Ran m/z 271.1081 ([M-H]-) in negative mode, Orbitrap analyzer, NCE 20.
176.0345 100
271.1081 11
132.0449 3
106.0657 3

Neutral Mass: 272.1161
Formula: C15H16N2O3
Fragments: 176.0345 C9H6NO3-; 132.0449 C8H6NO-
Smiles: Cc1ccc(C(=O)O)cc1NC(=O)C1(C#N)CCCC1
Name: 3-(1-cyanocyclopentaneamido)-4-methylbenzoic acid
